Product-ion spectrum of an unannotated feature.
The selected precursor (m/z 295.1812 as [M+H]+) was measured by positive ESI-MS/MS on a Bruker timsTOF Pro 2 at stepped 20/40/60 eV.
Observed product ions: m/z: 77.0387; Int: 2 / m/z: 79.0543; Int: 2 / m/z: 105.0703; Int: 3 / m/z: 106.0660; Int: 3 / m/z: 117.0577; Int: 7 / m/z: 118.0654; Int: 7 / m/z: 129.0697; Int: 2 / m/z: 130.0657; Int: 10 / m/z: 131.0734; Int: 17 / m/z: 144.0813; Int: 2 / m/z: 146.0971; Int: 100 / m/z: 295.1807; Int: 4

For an [M+H]+ ion, the uncharged species has mass 295.1812 - 1.0073 = 294.1739 Da.
Taking C19H22N2O from the 15 candidates at 10 ppm (+2.4 ppm error, RDBE 10).
Formulas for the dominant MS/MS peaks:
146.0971 C10H12N+, loss of C9H11NO
131.0734 C9H9N+, loss of C10H14NO
130.0657 C9H8N+, loss of C10H15NO
118.0654 C8H8N+, loss of C11H15NO
117.0577 C8H7N+, loss of C11H16NO
Substructure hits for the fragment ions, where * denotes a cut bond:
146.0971 *C1CC(C)Nc2ccccc21
131.0734 *C1CC(*)c2ccccc2N1
130.0657 *C1CC(*)c2ccccc2N1
118.0654 *Nc1ccc(CC)cc1
Note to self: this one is c1(NC(=O)C2CC(C)Nc3ccccc32)ccc(CC)cc1, C19H22N2O.
